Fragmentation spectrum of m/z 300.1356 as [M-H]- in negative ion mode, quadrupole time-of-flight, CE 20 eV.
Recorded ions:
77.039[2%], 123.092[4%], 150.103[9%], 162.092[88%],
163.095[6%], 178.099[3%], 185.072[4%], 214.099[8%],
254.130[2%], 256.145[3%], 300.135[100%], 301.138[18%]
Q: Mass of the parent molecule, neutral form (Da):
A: 301.1426
Q: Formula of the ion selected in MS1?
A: C16H18N3O3-
Q: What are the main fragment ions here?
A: 256.145 C15H18N3O-; 214.099 C12H12N3O-; 162.092 C10H12NO-; 150.103 C8H12N3-; 123.092 C7H11N2-
Q: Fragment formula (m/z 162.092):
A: C10H12NO-
Q: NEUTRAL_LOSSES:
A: CO2 (carbon dioxide) to 256.145
Q: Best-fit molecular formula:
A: C16H19N3O3
Q: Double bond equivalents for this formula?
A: 9
Q: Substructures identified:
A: carboxylic acid; amide; benzene ring; pyrazole
Q: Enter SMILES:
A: CC(C)N(Cc1cnn(C)c1)C(=O)c1cccc(C(=O)O)c1
